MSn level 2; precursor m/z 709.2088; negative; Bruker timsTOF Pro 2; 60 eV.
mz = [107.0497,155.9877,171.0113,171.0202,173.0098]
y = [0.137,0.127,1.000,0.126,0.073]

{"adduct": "[2M-H]-", "formula": "C16H21NO6S", "precursor_ion": "C32H41N2O12S2-", "name": "1-[3-(4-methoxybenzenesulfonyl)-2-methylpropanoyl]pyrrolidine-2-carboxylic acid", "smiles": "COc1ccc(S(=O)(=O)CC(C)C(=O)N2CCCC2C(=O)O)cc1"}
